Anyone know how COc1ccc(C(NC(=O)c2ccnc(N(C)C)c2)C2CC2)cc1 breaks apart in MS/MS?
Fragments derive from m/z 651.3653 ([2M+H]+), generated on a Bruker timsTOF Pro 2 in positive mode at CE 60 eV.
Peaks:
TALL (over 30%) at m/z 326.1866 [C19H24N3O2+] 166.0976 [C8H12N3O+].
MEDIUM (5 to 30%) at m/z 161.0955 [C11H13O+].
SHORT (up to 5%) at m/z 122.0836 [C7H10N2+].
CCS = 268.1
